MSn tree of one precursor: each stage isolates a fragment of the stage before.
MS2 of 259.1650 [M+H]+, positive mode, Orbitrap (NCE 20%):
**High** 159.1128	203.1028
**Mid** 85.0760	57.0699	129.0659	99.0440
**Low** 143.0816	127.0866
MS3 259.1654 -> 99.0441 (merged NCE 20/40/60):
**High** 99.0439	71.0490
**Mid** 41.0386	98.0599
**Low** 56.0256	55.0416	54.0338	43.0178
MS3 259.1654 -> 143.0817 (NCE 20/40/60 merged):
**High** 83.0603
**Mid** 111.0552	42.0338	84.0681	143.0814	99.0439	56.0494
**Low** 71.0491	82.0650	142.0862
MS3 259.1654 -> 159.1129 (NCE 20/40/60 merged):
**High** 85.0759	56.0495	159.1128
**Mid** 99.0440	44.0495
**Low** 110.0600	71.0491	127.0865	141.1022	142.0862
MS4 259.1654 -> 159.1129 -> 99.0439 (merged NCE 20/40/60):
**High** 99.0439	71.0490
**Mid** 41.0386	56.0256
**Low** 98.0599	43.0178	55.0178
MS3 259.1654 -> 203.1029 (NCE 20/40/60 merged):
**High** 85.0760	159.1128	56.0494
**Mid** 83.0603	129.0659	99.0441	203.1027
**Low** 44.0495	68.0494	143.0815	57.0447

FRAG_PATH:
C12H23N2O4+ -(C7H16N2O2)-> C5H7O2+
C12H23N2O4+ -(C6H12O2)-> C6H11N2O2+
C12H23N2O4+ -(C5H8O2)-> C7H15N2O2+ -(C2H8N2)-> C5H7O2+
C12H23N2O4+ -(C4H8)-> C8H15N2O4+
Formula: C12H22N2O4
Smiles: COC(=O)CC1CN(C(=O)OC(C)(C)C)CCN1
